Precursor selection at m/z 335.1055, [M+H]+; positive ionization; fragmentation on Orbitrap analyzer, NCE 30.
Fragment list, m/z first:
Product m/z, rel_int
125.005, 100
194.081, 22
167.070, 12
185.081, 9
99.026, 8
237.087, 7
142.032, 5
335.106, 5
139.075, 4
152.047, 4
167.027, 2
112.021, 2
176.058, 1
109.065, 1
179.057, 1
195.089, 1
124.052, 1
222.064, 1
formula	C16H18N2O4S
smiles	COc1cc(C=NNC(=O)c2sccc2C)cc(OC)c1OC
